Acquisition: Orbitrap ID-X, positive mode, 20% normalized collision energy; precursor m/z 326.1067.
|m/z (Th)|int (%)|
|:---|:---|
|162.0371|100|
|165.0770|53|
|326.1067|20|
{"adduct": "[M+H]+", "formula": "C16H15N5OS", "groups": "amide; benzene ring; thiazole; pyrimidine", "smiles": "CN(C)c1ncc(NC(=O)c2nc(-c3ccccc3)cs2)cn1"}
